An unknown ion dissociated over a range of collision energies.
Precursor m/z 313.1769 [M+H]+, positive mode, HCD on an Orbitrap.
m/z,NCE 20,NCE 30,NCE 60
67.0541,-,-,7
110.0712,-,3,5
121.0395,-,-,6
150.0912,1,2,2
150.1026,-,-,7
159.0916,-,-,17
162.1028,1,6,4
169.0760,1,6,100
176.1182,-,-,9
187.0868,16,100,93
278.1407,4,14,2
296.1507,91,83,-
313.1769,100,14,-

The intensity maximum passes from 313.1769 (C16H21N6O+) at low energy to 169.0760 (C11H9N2+) at high energy.
{"fragments": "296.1507 C16H18N5O+; 278.1407 C16H16N5+; 187.0868 C11H11N2O+; 169.0760 C11H9N2+; 159.0916 C10H11N2+", "formula": "C16H20N6O", "smiles": "n1nc(C2CCN(c3ccncc3C(N)=O)CC2)n2c1CCC2"}
